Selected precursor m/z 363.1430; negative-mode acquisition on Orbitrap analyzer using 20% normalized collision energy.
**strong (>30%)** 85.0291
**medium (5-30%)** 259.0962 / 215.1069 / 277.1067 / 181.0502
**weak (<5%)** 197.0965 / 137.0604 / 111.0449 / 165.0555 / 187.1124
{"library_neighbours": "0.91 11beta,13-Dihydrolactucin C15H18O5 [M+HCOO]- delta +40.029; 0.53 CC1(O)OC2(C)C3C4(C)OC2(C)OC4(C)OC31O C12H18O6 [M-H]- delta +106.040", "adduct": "[M-H]-", "neutral_mass": "364.1522", "formula": "C19H24O7", "fragments": "259.0962 C15H15O4-, 215.1069 C14H15O2-, 85.0291 C4H5O2-", "class": "Prenol lipids / Terpene lactones", "smiles": "C=C(C)C(=O)OC1CC(C)(O)C(=O)CC(O)C(C)=CC2OC(=O)C(=C)C21"}
